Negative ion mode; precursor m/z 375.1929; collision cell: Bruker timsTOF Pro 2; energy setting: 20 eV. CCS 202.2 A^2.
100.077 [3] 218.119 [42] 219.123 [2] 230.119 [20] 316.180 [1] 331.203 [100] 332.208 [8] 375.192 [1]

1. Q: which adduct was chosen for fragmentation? [M-H]-
2. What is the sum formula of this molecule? C20H28N2O5
3. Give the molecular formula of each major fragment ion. 331.203 C19H27N2O3-; 230.119 C14H16NO2-; 218.119 C13H16NO2-
4. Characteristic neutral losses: CO2 (carbon dioxide) to 331.203
5. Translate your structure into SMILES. COc1ccc(C(NC(=O)C2CCCN(C(=O)C(C)(C)C)C2)C(=O)O)cc1
